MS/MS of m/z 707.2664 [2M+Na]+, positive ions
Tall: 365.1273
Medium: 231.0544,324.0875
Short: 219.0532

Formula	C19H19FN2O3
Fragments	365.1273 C19H19FN2NaO3+; 231.0544 C10H9FN2NaO2+
Smiles	C=CCOc1ccccc1CNC(=O)c1cc(NC(C)=O)ccc1F
Instrument	Bruker timsTOF Pro 2
Collision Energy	40 eV
Ccs	254.3
